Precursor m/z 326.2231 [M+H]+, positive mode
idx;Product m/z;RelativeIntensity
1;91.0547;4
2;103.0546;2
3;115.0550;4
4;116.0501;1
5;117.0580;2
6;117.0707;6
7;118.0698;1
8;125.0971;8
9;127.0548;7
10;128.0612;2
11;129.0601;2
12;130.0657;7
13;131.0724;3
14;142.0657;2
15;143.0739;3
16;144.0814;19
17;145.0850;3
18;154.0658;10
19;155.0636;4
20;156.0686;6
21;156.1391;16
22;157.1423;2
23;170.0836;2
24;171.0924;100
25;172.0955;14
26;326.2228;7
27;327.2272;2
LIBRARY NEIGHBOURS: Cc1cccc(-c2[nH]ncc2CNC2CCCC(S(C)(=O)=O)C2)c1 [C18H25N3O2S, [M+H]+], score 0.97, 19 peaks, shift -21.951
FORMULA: C20H27N3O
FRAGMENTS: 171.0924 C11H11N2+, 156.1391 C9H18NO+, 154.0658 C11H8N+
SMILES: Cc1cccc(-c2[nH]ncc2CN(C)C2C3CCOC3C2(C)C)c1
INSTRUMENT: Bruker timsTOF Pro 2
COLLISION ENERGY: stepped 20/40/60 eV
CCS: 177.1
